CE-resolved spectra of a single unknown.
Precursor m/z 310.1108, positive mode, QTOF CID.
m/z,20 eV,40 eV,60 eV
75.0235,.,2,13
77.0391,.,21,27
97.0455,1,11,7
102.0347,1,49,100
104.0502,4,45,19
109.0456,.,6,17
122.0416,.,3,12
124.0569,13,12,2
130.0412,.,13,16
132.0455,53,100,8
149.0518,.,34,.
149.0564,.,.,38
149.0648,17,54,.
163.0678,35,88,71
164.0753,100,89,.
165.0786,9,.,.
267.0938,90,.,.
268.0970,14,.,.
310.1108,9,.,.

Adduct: [M+H]+
Fragments: 132.0455 C8H6NO+; 109.0456 C7H6F+; 97.0455 C6H6F+; 77.0391 C6H5+
Formula: C16H12FN5O
Smiles: Cc1ccc(F)c(-n2nnnc2COc2ccccc2C#N)c1
